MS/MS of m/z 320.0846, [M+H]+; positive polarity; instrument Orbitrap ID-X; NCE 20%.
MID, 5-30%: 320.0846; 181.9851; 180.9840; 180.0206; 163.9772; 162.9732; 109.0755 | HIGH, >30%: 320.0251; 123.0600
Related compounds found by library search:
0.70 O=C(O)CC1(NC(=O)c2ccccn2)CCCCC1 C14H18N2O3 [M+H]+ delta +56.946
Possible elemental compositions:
C10H17N5O3S2 (+0.1 ppm), C17H15ClFNO2 (-0.7 ppm), C15H11F2N3O3 (+1.5 ppm); 32 CHNOPSFCl formulas within 5 ppm
Best-fit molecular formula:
C17H15ClFNO2
